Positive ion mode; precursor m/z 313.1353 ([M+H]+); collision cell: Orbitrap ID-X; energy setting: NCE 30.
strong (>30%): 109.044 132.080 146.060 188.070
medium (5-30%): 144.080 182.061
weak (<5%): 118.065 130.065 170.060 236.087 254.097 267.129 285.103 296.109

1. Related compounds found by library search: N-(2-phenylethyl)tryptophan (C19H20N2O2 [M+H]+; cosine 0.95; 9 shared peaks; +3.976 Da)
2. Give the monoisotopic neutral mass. 312.1274
3. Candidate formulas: C18H17FN2O2 (+2.0 ppm), C11H25N2O4PS (+2.4 ppm), C10H18F6N2O2 (+2.5 ppm), C8H15F3N8O2 (+3.3 ppm); 22 CHNOPSFCl formulas within 5 ppm
4. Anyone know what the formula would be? C18H17FN2O2
5. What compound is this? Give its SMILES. O=C(O)C(Cc1c[nH]c2ccccc12)NCc1ccccc1F
6. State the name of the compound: N-(2-fluorobenzyl)tryptophan
